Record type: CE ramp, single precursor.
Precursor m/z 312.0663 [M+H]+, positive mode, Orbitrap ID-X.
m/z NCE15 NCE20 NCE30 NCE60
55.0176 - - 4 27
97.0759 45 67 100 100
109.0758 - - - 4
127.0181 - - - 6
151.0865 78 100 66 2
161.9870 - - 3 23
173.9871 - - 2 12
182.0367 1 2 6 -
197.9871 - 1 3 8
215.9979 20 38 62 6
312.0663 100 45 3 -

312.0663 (C14H16Cl2N3O+) dominates at low energy and 97.0759 (C5H9N2+) at high energy.
Interpreted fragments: 215.9979 C9H8Cl2NO+, 173.9871 C7H6Cl2N+, 161.9870 C6H6Cl2N+, 151.0865 C8H11N2O+, 97.0759 C5H9N2+, 55.0176 C3H3O+. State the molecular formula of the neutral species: C14H15Cl2N3O. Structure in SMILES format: c1(C)cc(C)nn1CCC(=O)Nc1cc(Cl)cc(Cl)c1.
